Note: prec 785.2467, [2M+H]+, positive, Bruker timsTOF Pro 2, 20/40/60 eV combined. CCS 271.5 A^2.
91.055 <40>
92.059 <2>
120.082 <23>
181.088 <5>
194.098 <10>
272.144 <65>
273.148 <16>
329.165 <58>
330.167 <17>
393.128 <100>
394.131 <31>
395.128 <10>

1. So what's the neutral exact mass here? 392.1195
2. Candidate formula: C22H20N2O3S
3. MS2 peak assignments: 194.098 C14H12N+, 120.082 C8H10N+, 91.055 C7H7+
4. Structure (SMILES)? O=C(CNS(=O)(=O)Cc1ccccc1)Nc1ccc2c(c1)Cc1ccccc1-2
